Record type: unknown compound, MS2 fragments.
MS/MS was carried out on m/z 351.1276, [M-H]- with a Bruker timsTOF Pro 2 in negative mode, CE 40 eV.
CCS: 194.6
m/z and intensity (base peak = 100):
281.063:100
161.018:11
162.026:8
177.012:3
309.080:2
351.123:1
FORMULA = C19H20N4OS
SMILES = N(C(=O)c1ccncc1C)c1nc2ccc(CN(C)C3CC3)cc2s1
